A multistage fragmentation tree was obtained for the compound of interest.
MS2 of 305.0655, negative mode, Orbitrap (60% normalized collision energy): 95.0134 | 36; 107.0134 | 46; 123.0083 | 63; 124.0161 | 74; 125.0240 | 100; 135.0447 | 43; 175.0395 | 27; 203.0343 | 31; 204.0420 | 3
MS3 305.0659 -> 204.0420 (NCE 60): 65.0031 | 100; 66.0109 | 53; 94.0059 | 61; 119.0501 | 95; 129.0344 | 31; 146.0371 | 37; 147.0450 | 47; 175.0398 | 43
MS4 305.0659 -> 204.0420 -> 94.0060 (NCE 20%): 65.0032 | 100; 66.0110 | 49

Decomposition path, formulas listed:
C15H13O7- -(C4H5O3)-> C11H8O4- -(C6H6O2)-> C5H2O2-
{"adduct": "[M-H]-", "formula": "C15H14O7", "name": "Ethyl 5-)2-oxo-2-(2,3,4-trihydroxyphenyl)ethyl(furan-2-carboxylate", "smiles": "c1(O)ccc(C(=O)Cc2ccc(C(=O)OCC)o2)c(O)c1O"}
